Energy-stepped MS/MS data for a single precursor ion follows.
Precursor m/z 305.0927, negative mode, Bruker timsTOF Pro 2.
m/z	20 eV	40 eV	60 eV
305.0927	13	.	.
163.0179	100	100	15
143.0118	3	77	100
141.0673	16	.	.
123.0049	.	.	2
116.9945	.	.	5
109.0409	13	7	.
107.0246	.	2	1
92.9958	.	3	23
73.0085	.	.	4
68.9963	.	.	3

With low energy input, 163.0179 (C7H3F4-) is the prominent product ion; with high energy input, 143.0118 (C7H2F3-) is.
{"adduct": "[M-H]-", "formula": "C13H14F4N2O2", "smiles": "FC(F)(F)c1cccc(C(=O)NC2CNCC2OC)c1F", "name": "rac-2-fluoro-N-[(3R,4R)-4-methoxypyrrolidin-3-yl]-3-(trifluoromethyl)benzamide"}
